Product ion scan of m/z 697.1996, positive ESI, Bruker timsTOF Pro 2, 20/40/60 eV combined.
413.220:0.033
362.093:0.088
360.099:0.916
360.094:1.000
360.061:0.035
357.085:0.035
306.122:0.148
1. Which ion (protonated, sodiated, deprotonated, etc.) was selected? [2M+Na]+
2. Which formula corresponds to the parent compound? C18H15N3O4
